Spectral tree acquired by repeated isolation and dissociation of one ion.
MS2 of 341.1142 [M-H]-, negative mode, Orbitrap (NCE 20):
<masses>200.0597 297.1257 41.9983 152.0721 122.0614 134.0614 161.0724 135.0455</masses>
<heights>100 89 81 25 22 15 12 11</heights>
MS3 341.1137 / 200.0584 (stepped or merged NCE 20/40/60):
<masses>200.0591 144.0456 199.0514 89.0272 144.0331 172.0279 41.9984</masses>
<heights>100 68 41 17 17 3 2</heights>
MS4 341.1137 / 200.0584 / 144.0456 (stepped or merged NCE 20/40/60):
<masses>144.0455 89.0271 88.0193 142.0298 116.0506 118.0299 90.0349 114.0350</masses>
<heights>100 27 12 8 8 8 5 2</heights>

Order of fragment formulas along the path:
C18H17N2O5-, minus C7H9O3 gives C11H8N2O2-, minus C2H2NO gives C9H6NO-
Q: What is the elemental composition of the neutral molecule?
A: C18H18N2O5
Q: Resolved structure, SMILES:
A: O=C(NC(C(=O)O)c1ccc2c(c1)CCO2)c1noc2c1CCCC2
